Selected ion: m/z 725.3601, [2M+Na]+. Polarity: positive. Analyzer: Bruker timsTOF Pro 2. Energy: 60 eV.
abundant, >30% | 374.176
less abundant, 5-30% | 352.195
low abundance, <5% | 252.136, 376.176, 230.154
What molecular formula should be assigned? C19H29NO3S
Determine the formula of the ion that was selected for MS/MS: C38H58N2NaO6S2+
Resolved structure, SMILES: CC(C)CS(=O)(=O)CCC(=O)N1CCCC(c2ccccc2)CC1
Name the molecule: 3-(2-methylpropanesulfonyl)-1-(4-phenylazepan-1-yl)propan-1-one
